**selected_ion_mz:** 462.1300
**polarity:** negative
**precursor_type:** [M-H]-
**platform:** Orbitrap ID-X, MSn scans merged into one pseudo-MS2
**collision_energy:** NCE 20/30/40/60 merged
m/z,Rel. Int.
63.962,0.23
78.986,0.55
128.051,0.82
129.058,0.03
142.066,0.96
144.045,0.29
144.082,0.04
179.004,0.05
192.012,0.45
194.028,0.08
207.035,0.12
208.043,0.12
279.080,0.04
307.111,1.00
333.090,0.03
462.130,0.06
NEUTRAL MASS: 463.1377
FORMULA: C22H23F2N3O4S
FRAGMENTS: 307.111 C15H19N2O3S-; 142.066 C10H8N-; 128.051 C9H6N-
SMILES: CCN(CC)C(=O)Cn1cc(S(=O)(=O)CC(=O)Nc2ccc(F)cc2F)c2ccccc21
